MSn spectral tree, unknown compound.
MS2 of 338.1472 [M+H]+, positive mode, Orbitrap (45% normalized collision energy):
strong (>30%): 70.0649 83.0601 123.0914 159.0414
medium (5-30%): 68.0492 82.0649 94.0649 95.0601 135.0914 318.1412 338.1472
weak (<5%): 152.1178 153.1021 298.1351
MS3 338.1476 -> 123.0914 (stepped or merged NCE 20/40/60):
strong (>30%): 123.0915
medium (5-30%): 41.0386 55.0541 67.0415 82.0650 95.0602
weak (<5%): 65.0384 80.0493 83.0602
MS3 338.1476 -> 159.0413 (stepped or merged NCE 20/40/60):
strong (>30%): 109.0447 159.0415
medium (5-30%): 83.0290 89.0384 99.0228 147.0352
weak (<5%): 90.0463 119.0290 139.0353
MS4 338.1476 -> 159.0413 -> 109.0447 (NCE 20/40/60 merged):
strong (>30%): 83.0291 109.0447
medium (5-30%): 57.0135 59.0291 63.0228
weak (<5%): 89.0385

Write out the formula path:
C17H19F3N3O+ -(C10H8F3NO)-> C7H11N2+
C17H19F3N3O+ -(C9H13N3O)-> C8H6F3+ -(CF2)-> C7H6F+
Composition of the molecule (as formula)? C17H18F3N3O. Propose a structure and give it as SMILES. Cc1nccn1CC1CN(C(=O)Cc2cccc(C(F)(F)F)c2)C1.
